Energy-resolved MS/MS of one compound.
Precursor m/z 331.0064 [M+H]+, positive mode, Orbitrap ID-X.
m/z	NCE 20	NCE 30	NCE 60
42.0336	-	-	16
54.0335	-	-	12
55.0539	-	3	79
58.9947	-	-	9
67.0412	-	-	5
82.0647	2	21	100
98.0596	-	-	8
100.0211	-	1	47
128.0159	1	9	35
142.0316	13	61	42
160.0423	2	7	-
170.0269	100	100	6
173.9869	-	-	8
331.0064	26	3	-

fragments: 170.0269 C7H8NO2S+, 142.0316 C6H8NOS+, 128.0159 C5H6NOS+, 100.0211 C4H6NS+, 54.0335 C3H4N+, 42.0336 C2H4N+
formula: C13H12Cl2N2O2S
smiles: Cc1nc(SCC(=O)Nc2ccc(Cl)cc2Cl)oc1C
